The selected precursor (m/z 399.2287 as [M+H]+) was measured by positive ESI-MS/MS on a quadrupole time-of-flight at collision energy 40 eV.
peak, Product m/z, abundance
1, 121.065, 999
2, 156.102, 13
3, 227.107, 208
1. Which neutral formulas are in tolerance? C16H36ClN4O3P (+0.2 ppm), C23H30N2O4 (+2.2 ppm), C21H32F2N2OS (+2.7 ppm), C23H31ClN4 (-5.8 ppm); 67 CHNOPSFCl formulas within 10 ppm
2. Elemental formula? C23H30N2O4
3. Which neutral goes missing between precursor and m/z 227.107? C8H16N2O2
4. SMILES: COc1ccc(C(NC(=O)N2CC(C)C(C)(CO)C2)c2ccccc2OC)cc1
5. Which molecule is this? 3-(hydroxymethyl)-N-[(2-methoxyphenyl)(4-methoxyphenyl)methyl]-3,4-dimethylpyrrolidine-1-carboxamide
